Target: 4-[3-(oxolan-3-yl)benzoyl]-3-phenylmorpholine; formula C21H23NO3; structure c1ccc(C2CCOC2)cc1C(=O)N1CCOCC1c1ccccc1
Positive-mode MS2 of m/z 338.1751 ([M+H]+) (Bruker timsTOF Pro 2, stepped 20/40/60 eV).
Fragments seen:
91.055|0.349 <C7H7+>
115.055|0.067 <C9H7+>
119.050|0.320 <C8H7O+>
128.063|0.101 <C10H8+>
129.070|0.116 <C10H9+>
147.081|0.093 <C10H11O+>
157.066|0.085 <C11H9O+>
175.076|1.000 <C11H11O2+>
188.107|0.069 <C12H14NO+>
218.118|0.960 <C13H16NO2+>
219.118|0.191
338.176|0.699 <C21H24NO3+>
CCS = 181.6
